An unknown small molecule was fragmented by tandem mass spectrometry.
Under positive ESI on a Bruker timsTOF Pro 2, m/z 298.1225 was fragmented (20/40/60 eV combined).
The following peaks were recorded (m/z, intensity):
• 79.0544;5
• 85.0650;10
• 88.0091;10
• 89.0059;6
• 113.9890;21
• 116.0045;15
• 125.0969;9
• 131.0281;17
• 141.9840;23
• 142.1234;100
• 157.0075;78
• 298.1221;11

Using [M+H]+, the arithmetic 298.1225 - 1.0073 gives 297.1152 Da for M.
Got 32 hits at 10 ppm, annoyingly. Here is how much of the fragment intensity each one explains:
C13H19N3O3S +1.7 ppm, 100%
C10H20FN3O4S -2.1 ppm, 66%
C12H21ClFNO4 +3.1 ppm, 67%
C13H19N3O3S is favoured by the fragmentation data (+1.7 ppm; RDBE 6).
What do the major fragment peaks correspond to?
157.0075 C5H5N2O2S+, loss of C8H15NO
142.1234 C8H16NO+, loss of C5H4N2O2S
141.9840 C4H2N2O2S+, loss of C9H18NO
131.0281 C4H7N2OS+, loss of C9H13NO2
125.0969 C8H13O+, loss of C5H7N3O2S
116.0045 C3H4N2OS+, loss of C10H16NO2
113.9890 C3H2N2OS+, loss of C10H18NO2
88.0091 C2H4N2S+, loss of C11H16NO3
85.0650 C5H9O+, loss of C8H11N3O2S
The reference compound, COc1cnc(NC(=O)NC2(C3CCCCO3)CC2)s1, has the formula C13H19N3O3S.
